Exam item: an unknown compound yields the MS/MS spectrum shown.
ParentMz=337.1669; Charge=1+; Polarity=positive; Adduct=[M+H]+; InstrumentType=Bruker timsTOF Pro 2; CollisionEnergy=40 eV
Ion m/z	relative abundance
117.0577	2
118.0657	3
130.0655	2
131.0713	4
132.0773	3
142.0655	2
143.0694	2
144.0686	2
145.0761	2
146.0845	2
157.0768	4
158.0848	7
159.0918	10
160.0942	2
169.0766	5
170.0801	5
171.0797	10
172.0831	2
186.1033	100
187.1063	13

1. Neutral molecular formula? C19H20N4O2
2. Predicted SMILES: O=C(CNc1cc(-n2cccn2)ccc1C)Nc1cccc(OC)c1
3. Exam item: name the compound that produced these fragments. N-(3-methoxyphenyl)-2-{[2-methyl-5-(1H-pyrazol-1-yl)phenyl]amino}acetamide
